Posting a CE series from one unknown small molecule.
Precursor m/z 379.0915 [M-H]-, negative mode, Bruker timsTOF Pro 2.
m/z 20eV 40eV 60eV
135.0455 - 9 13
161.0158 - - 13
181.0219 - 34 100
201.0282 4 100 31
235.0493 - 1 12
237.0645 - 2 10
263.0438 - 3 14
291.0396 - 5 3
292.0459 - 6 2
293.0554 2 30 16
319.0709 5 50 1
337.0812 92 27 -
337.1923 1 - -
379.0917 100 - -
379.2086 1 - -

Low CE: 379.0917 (C18H14F3N2O4-) most intense. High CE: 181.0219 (C8H3F2N2O-) most intense.
Molecular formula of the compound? C18H15F3N2O4
Proposed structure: CC(=O)Nc1ccc(C(F)(F)F)cc1NC(=O)c1cccc2c1OCCO2
